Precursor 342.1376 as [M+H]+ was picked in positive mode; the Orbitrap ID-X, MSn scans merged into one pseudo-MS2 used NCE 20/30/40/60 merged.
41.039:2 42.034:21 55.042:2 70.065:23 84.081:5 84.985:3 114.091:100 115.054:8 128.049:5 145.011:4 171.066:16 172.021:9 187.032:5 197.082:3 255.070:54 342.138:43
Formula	C17H19N5OS
Groups	tertiary amine, thioether, benzene ring, morpholine, pyrimidine
Smiles	c1ccc(-c2cc(SCCN3CCOCC3)n3ncnc3n2)cc1
